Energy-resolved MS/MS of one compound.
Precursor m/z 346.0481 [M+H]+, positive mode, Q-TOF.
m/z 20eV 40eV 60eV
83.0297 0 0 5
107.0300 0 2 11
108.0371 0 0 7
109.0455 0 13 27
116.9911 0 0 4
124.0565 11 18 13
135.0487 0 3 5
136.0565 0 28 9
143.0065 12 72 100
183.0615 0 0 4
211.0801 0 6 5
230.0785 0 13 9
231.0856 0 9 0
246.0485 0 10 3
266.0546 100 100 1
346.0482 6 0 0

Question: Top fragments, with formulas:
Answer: 266.0546 C14H11ClF2N+; 246.0485 C14H10ClFN+; 230.0785 C14H10F2N+
Question: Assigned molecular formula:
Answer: C15H14ClF2NO2S
Question: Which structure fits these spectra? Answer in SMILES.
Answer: CS(=O)(=O)Cc1cc(F)ccc1NCc1cc(Cl)ccc1F
Question: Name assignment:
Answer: N-[(5-chloro-2-fluorophenyl)methyl]-4-fluoro-2-(methanesulfonylmethyl)aniline
